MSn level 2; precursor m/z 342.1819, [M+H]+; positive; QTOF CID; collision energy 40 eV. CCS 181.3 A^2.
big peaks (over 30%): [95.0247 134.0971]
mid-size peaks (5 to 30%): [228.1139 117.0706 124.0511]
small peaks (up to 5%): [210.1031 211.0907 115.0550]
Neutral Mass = 341.1739
Precursor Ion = C19H24N3O3+
Formula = C19H23N3O3
Name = 3-[(1-cyclopentyl-1H-pyrazol-5-yl)formamido]-2-methyl-2-phenylpropanoic acid
Smiles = CC(CNC(=O)c1ccnn1C1CCCC1)(C(=O)O)c1ccccc1
